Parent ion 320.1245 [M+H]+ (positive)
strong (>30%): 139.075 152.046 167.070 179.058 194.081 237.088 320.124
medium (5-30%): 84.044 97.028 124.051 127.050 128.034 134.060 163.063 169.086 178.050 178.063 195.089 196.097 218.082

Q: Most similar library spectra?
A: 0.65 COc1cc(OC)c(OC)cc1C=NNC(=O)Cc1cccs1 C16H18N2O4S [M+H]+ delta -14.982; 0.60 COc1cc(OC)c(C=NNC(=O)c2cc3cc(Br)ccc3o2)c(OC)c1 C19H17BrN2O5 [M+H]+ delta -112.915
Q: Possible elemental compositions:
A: C21H15F2N (-0.1 ppm), C8H23ClN5O4P (-1.2 ppm), C15H17N3O5 (+1.3 ppm); 25 CHNOPSFCl formulas within 5 ppm
Q: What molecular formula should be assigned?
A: C15H17N3O5
Q: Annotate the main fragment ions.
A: 237.088 C11H13N2O4+, 196.097 C10H14NO3+, 195.089 C10H13NO3+, 194.081 C10H12NO3+, 179.058 C9H9NO3+, 167.070 C9H11O3+, 152.046 C6H6N3O2+, 139.075 C8H11O2+
Q: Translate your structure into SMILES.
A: COc1cc(OC)c(OC)cc1C=NNC(=O)c1cc(C)on1
Q: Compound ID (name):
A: 5-methyl-N'-(2,4,5-trimethoxybenzylidene)-3-isoxazolecarbohydrazide
Q: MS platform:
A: Orbitrap ID-X
Q: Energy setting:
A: NCE 30%
